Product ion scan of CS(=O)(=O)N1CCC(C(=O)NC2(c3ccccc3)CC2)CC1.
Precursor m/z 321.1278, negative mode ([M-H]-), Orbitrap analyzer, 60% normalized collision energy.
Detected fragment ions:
# high
93.9963 [CH4NO2S-]
# mid
78.9728 [HNO2S-]	78.9853 [CH3O2S-]	63.9619 [O2S-]
# low
225.1384
